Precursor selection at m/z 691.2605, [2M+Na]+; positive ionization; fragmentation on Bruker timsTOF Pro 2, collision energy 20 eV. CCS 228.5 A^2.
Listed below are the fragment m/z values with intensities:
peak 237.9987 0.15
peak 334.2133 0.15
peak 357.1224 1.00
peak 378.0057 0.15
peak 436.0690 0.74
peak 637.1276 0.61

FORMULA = C17H22N2O3S
